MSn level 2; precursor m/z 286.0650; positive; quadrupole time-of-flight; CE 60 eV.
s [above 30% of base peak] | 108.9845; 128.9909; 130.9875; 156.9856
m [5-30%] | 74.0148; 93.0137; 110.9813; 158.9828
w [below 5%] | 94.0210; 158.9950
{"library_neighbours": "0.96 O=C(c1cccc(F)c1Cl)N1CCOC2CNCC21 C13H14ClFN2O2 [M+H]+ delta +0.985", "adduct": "[M+H]+", "formula": "C13H13ClFNO3", "fragments": "156.9856 C7H3ClFO+, 128.9909 C6H3ClF+, 108.9845 C6H2Cl+, 93.0137 C6H2F+, 74.0148 C6H2+", "groups": "carboxylic acid; amide; benzene ring; piperidine; aryl fluoride; aryl chloride", "smiles": "O=C(O)C1CCN(C(=O)c2ccc(Cl)cc2F)CC1", "name": "1-(4-chloro-2-fluorobenzoyl)piperidine-4-carboxylic acid"}
